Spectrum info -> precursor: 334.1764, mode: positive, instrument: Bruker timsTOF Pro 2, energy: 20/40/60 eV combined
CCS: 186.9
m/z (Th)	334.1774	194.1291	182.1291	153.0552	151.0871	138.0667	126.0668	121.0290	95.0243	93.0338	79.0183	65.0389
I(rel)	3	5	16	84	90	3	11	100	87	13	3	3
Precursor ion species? [M+H]+. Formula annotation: C17H23N3O4. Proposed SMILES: c1nn(C(C)(C)C)cc1C(=O)N(C)Cc1cc(C(=O)OC)c(C)o1.
